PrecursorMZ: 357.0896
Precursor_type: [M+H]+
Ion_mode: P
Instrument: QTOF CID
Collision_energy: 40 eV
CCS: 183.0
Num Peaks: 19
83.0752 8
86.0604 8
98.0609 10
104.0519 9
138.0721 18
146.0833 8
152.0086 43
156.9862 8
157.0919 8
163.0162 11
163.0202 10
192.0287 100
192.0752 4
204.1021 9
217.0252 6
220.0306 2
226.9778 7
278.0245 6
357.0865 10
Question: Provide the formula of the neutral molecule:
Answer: C13H16F4N2O3S
Question: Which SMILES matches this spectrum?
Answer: CCCCN(CC(N)=O)S(=O)(=O)c1ccc(F)c(C(F)(F)F)c1
Question: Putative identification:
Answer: 2-[N-butyl-4-fluoro-3-(trifluoromethyl)benzenesulfonamido]acetamide
